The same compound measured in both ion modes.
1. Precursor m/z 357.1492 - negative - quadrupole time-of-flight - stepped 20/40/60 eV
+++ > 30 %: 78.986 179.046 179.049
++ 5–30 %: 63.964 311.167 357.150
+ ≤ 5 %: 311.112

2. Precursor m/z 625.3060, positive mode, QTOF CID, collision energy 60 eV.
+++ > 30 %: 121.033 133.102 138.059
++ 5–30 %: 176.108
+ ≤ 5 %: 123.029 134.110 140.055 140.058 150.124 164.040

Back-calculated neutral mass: 312.1510 from 357.1492 as [M+HCOO]-, 312.1494 from 625.3060 as [2M+H]+.
1. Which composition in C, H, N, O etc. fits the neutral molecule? C15H24N2O3S
2. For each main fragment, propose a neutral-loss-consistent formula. from the [M+HCOO]- precursor, 179.049 C5H11N2O3S-; 78.986 CH3O2S-; 63.964 O2S-
3. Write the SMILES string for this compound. Cc1cc(C)cc(CCNC(=O)NCCCS(C)(=O)=O)c1
4. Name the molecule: 1-[2-(3,5-dimethylphenyl)ethyl]-3-(3-methanesulfonylpropyl)urea
